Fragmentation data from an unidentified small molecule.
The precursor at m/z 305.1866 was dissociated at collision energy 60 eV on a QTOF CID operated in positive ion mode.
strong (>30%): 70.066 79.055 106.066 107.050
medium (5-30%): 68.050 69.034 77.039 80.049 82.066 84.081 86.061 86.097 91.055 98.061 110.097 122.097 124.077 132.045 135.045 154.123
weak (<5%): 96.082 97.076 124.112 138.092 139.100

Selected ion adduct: [M+H]+. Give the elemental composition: C17H24N2O3. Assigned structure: C(C(C)C)N1CCC(C(=O)NC(C(=O)O)c2ccccc2)C1.
